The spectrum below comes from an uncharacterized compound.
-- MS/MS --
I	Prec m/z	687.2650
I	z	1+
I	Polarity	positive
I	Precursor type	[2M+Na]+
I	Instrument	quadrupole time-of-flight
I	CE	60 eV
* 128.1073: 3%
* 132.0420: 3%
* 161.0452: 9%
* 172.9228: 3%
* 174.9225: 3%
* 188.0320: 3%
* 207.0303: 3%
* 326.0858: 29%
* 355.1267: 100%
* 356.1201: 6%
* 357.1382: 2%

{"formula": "C17H20N2O5", "smiles": "CCOc1ccc(OC)cc1NC(=O)C(C)NC(=O)c1ccoc1"}
